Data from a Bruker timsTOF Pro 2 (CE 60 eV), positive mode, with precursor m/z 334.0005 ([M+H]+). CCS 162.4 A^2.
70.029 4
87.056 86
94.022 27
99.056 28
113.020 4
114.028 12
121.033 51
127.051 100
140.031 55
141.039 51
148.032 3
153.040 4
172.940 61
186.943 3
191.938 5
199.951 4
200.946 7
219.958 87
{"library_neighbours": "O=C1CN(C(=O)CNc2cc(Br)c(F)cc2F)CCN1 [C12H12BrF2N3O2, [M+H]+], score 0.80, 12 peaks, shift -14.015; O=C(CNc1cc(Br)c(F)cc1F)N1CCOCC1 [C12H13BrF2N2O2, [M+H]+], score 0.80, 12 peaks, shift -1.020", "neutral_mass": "332.9924", "formula": "C11H10BrF2N3O2", "fragments": "219.958 C7H5BrF2N+, 172.940 C6H3BrF+, 140.031 C7H4F2N+, 127.051 C5H7N2O2+, 87.056 C3H7N2O+", "smiles": "O=C(CNc1cc(Br)c(F)cc1F)N1CCNC1=O"}
